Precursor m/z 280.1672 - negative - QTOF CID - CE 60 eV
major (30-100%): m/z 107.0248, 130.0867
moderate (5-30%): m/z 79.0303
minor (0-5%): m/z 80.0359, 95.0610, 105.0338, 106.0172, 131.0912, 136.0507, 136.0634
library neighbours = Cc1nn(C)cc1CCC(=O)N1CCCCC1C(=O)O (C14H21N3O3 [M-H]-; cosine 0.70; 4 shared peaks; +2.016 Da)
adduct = [M-H]-
neutral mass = 281.1739
formula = C14H23N3O3
smiles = CCC(C)C(NC(=O)Cc1ccn(C(C)C)n1)C(=O)O
